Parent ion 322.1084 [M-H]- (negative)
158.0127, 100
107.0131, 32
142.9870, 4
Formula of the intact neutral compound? C14H18ClN5O2
Molecular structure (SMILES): COc1ncc(Cl)c(NCC2CCOC2c2ccnn2C)n1
MS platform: Bruker timsTOF Pro 2
Collision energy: 40 eV
Collision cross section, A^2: 173.0
